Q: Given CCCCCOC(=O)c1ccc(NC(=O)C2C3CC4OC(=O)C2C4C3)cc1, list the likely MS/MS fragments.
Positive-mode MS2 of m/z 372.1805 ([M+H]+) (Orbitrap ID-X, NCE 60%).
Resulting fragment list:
93.0694 : 1000 C7H9+
91.0538 : 471 C7H7+
120.0439 : 330 C7H6NO+
138.0545 : 267 C7H8NO2+
95.0487 : 203 C6H7O+
94.0647 : 153 C6H8N+
77.0381 : 37 C6H5+
302.1027 : 29 C16H16NO5+
53.0383 : 24 C4H5+
183.0647 : 23
284.0916 : 22 C16H14NO4+
